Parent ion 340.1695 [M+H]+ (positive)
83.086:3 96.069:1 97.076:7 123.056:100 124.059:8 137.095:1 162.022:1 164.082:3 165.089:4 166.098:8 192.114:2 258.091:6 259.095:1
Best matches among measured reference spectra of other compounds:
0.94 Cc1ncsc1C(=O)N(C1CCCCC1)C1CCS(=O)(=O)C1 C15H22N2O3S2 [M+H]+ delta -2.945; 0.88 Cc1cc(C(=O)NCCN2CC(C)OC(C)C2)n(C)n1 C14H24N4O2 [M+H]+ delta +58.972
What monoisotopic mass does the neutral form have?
339.1617
Which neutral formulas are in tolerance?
C16H22F5NO (+0.2 ppm), C16H23ClFN5 (-1.1 ppm), C16H25N3O3S (+1.7 ppm), C18H23F2NO3 (-7.0 ppm), C12H27ClN5O2P (+9.2 ppm); 41 CHNOPSFCl formulas within 10 ppm
Molecular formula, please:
C16H25N3O3S
Name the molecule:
N-cyclohexyl-N-(1,1-dioxo-1lambda6-thiolan-3-yl)-1,3-dimethyl-1H-pyrazole-5-carboxamide
Proposed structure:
Cc1cc(C(=O)N(C2CCCCC2)C2CCS(=O)(=O)C2)n(C)n1
MS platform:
Bruker timsTOF Pro 2
Collision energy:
40 eV
CCS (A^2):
184.8
